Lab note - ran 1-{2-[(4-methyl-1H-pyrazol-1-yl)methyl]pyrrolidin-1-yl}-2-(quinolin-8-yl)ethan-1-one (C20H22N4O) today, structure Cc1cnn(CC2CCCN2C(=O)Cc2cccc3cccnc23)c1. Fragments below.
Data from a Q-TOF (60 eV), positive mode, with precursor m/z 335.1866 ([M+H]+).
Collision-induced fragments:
115.0547 [62]; 116.0512 [28] [C8H6N+]; 141.0578 [57] [C10H7N+]; 142.0657 [999] [C10H8N+]
CCS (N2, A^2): 174.7
